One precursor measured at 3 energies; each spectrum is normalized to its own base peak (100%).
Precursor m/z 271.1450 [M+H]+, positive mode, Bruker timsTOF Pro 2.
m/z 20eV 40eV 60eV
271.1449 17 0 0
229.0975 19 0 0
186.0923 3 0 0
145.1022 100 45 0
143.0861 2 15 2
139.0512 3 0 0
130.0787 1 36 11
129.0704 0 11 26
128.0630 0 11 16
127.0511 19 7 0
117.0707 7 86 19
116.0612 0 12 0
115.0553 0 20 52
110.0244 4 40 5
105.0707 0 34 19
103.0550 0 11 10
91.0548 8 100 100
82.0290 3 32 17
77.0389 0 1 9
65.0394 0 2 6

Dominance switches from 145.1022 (C11H13+) to 91.0548 (C7H7+) across the collision energy range.
Fragments: 229.0975 C13H13N2O2+; 145.1022 C11H13+; 143.0861 C11H11+; 130.0787 C10H10+; 129.0704 C10H9+; 128.0630 C10H8+; 127.0511 C5H7N2O2+; 117.0707 C9H9+
Formula: C16H18N2O2
Smiles: Cc1cc(C(=O)NC(Cc2ccccc2)C2CC2)on1
Name: N-(1-cyclopropyl-2-phenylethyl)-3-methyl-1,2-oxazole-5-carboxamide
